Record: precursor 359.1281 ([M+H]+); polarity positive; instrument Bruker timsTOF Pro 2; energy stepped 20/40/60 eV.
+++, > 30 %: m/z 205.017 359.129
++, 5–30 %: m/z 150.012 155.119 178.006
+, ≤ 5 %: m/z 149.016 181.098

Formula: C18H19ClN4O2
Rdbe: 11
Smiles: O=C1CC2(CCN(C(=O)c3c[nH]nc3-c3ccccc3Cl)CC2)CN1
